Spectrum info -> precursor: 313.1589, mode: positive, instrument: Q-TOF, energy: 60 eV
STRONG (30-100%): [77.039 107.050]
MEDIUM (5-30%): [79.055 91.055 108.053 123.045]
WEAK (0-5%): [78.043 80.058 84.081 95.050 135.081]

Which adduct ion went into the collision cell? [M+H]+. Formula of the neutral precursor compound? C15H24N2O3S. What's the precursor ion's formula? C15H25N2O3S+. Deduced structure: c1cc(OCC)cc(C)c1S(=O)(=O)N1CCCC(NC)C1.
